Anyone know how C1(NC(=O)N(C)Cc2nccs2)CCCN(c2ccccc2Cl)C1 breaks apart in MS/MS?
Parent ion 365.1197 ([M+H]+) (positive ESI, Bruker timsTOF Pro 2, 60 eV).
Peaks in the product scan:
86.006 Th, 100
98.006 Th, 22
111.000 Th, 14
130.065 Th, 15
138.011 Th, 63
140.026 Th, 17
152.027 Th, 13
166.042 Th, 36
194.074 Th, 57
CCS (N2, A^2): 181.2
